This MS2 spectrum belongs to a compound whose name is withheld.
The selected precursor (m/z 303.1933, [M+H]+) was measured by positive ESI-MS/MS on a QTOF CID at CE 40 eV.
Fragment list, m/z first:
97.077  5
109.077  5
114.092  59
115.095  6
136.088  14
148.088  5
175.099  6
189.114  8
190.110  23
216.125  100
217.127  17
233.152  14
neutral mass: 302.1855
precursor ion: C15H23N6O+
fragments: 233.152 C11H17N6+; 216.125 C11H14N5+; 190.110 C9H12N5+; 189.114 C10H13N4+; 114.092 C6H12NO+
formula: C15H22N6O
rdbe: 8
groups: amide, pyrazole
smiles: Cc1cc(C)n(-c2cncc(NCCNC(=O)C(C)C)n2)n1
